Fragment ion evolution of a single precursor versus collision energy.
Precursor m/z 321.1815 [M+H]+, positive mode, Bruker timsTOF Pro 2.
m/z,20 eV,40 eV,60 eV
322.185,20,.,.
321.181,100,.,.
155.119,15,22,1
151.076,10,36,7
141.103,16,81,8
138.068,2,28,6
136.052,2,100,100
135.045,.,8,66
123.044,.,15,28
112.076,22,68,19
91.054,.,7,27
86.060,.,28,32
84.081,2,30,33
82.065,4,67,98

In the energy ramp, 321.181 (C17H25N2O4+) starts as the base peak and 136.052 (C8H8O2+) ends as it.
Fragments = 155.119 C8H15N2O+; 151.076 C9H11O2+; 141.103 C7H13N2O+; 138.068 C8H10O2+; 136.052 C8H8O2+; 135.045 C8H7O2+; 123.044 C7H7O2+; 112.076 C6H10NO+
Formula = C17H24N2O4
Smiles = C1CN(C(=O)COc2ccc(C)cc2OC)CCC1C(=O)NC
